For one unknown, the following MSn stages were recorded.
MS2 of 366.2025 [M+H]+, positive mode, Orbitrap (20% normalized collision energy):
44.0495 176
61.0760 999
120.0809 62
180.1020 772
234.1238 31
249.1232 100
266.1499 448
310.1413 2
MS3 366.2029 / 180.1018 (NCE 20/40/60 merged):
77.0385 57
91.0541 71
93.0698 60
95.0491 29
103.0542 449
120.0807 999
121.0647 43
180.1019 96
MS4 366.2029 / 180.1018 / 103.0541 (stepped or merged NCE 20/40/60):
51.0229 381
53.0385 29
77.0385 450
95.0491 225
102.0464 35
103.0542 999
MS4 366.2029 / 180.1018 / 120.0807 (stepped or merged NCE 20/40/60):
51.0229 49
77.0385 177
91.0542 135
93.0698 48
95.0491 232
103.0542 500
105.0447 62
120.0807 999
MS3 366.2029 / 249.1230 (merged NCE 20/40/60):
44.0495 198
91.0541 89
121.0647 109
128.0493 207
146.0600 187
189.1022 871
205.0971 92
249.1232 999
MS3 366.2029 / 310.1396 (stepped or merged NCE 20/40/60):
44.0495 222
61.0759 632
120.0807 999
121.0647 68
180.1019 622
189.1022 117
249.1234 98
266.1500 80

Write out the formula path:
C18H28N3O5+, minus C8H14N2O3 gives C10H14NO2+, minus C2H7NO2 gives C8H7+
C18H28N3O5+, minus C8H14N2O3 gives C10H14NO2+, minus C2H4O2 gives C8H10N+
C18H28N3O5+, minus C5H11NO2 gives C13H17N2O3+
C18H28N3O5+, minus C4H8 gives C14H20N3O5+
Formula	C18H27N3O5
Smiles	COC(=O)C(Cc1ccccc1)NC(=O)NCCNC(=O)OC(C)(C)C
Name	methyl N-({2-[(tert-butoxycarbonyl)amino]ethyl}carbamoyl)-L-phenylalaninate
